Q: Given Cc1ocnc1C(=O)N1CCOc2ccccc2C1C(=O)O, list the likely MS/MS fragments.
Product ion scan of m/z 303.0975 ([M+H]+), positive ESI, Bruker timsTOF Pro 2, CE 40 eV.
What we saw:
110.0246 100 C5H4NO2+
153.0666 41 C7H9N2O2+
109.0404 28 C5H5N2O+
148.0764 13 C9H10NO+
133.0290 2 C8H5O2+
Ion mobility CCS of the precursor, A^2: 162.6
